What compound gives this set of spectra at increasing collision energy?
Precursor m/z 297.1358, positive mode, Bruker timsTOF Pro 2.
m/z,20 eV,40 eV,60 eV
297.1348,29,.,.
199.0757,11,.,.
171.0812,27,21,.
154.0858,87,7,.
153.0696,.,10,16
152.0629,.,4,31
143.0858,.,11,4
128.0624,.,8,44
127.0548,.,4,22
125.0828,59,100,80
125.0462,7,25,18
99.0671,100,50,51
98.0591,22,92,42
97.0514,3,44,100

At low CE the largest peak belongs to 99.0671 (C3H7N4+); by high CE, 97.0514 (C3H5N4+) is largest.
Ion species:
[M+H]+
Fragment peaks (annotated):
199.0757 C13H11O2+; 171.0812 C12H11O+; 153.0696 C12H9+; 152.0629 C12H8+; 143.0858 C11H11+; 128.0624 C10H8+; 127.0548 C10H7+; 125.0828 C5H9N4+
Formula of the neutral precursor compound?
C16H16N4O2
Suggested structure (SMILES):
CC(Oc1cccc2ccccc12)C(=O)Nc1ncnn1C
